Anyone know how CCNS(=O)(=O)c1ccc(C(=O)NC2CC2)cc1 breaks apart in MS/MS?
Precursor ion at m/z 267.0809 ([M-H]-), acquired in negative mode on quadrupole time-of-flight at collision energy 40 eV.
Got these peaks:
strong (>30%): 92.0506 [C6H6N-] 118.0661 [C8H8N-] 120.0821 [C8H10N-]
medium (5-30%): 63.9635 [O2S-] 64.9710 [HO2S-] 93.0352 104.0513 [C7H6N-] 108.0126 [C2H6NO2S-] 147.0560 160.0766 [C10H10NO-] 175.0874 183.0347 [C8H9NO2S-]
CCS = 168.1
